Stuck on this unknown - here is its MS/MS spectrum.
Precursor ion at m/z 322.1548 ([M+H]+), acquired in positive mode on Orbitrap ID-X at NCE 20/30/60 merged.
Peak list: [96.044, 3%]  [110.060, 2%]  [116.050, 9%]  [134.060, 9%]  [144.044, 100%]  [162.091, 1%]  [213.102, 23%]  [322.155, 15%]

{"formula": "C19H19N3O2", "groups": "amide, benzene ring, pyridine, indole, pyrrolidine", "smiles": "Cc1ccc(OC2CCN(C(=O)c3ccc4cc[nH]c4c3)C2)nc1"}
